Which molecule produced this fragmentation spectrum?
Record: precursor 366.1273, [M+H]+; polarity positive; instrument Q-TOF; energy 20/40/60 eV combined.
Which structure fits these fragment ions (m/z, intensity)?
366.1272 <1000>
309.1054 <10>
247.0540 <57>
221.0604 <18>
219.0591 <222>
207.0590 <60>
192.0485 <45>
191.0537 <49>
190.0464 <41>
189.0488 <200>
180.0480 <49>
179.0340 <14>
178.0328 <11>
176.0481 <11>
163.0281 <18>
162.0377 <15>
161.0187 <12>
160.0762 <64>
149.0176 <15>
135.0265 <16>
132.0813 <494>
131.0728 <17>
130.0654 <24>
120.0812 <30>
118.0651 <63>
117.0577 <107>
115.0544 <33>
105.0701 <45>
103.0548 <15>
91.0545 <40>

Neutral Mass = 365.1198
Precursor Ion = C20H20N3O2S+
Fragments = 219.0591 C11H11N2OS+, 189.0488 C10H9N2S+, 132.0813 C9H10N+
Diagnostic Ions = 91.0545 = benzyl/tropylium
Formula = C20H19N3O2S
Rdbe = 13
Groups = amide; benzene ring; thiophene; pyrimidine
Smiles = O=C(COc1ncnc2sc3c(c12)CCCC3)N1CCc2ccccc21
